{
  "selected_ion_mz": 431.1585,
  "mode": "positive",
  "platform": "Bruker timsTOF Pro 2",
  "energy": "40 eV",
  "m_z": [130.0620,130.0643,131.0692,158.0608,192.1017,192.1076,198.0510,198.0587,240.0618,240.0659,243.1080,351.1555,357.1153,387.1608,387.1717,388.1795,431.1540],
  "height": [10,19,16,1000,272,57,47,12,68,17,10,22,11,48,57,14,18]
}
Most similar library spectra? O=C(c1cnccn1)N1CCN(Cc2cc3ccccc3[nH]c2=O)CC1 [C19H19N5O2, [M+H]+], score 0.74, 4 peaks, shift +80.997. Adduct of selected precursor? [M+Na]+. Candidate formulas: C23H24N2O5 (+1.9 ppm), C16H27ClF2N6S (+4.5 ppm), C12H26F2N4O9 (+6.1 ppm), C20H28N2O5S (-6.4 ppm), C12H28Cl2F2N8O (-9.4 ppm); 148 CHNOPSFCl formulas within 10 ppm. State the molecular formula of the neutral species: C23H24N2O5. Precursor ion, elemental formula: C23H24N2NaO5+. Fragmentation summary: 387.1717 C22H24N2NaO3+, 192.1017 C11H14NO2+, 158.0608 C10H8NO+. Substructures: carboxylic acid; amide; methoxy; benzene ring; indole. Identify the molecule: 2-[6,7-dimethoxy-2-(1-methyl-1H-indole-4-carbonyl)-1,2,3,4-tetrahydroisoquinolin-1-yl]acetic acid. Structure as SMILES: COc1cc2c(cc1OC)C(CC(=O)O)N(C(=O)c1cccc3c1ccn3C)CC2.
